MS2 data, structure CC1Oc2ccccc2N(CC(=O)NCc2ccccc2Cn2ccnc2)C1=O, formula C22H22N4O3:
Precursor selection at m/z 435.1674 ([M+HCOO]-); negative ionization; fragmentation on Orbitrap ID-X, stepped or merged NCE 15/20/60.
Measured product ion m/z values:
389.1618	100	C22H21N4O3-
67.0297	23	C3H3N2-
162.0555	23	C9H8NO2-
44.9977	12
120.0450	12	C7H6NO-
41.9981	8	CNO-
130.0657	7	C9H8N-
144.0450	5	C9H6NO-
118.0294	4	C7H4NO-
146.0242	4	C8H4NO2-
134.0606	4	C8H8NO-
240.1137	3
108.0450	3	C6H6NO-
70.0293	3	C3H4NO-
219.0769	2	C11H11N2O3-
148.0399	2	C8H6NO2-
